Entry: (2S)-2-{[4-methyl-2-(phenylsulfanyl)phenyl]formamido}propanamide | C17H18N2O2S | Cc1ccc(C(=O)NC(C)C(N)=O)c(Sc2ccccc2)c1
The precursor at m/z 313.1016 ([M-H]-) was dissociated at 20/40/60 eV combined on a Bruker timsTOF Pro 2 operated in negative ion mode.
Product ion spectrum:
109.012 ... 100 C6H5S-, 113.036 ... 96 C4H5N2O2-, 123.028 ... 46 C7H7S-, 148.022 ... 81 C8H6NS-, 163.087 ... 18 C9H11N2O-, 164.072 ... 51, 166.033 ... 84 C8H8NOS-, 313.102 ... 98 C17H17N2O2S-
Ion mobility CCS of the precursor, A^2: 179.2
